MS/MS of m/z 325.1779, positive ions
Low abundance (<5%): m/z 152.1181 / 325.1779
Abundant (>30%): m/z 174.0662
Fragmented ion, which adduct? [M+H]+. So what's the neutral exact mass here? 324.1699. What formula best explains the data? C17H20N6O. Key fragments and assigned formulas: 174.0662 C9H8N3O+. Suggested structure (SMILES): Cc1cc(NC(=O)N2CCCC(c3cn[nH]c3)C2)cn2ccnc12. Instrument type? Orbitrap ID-X. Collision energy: NCE 30.
